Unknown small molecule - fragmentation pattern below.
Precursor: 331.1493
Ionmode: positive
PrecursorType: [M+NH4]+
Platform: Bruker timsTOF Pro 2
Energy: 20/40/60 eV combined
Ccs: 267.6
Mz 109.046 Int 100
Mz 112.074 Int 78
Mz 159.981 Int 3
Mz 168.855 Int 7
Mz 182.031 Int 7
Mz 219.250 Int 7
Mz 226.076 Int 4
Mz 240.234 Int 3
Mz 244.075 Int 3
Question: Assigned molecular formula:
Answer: C15H20FNO3S
Question: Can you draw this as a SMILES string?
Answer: C1CC1N(CC1CCOC1)S(=O)(=O)c1ccc(F)c(C)c1
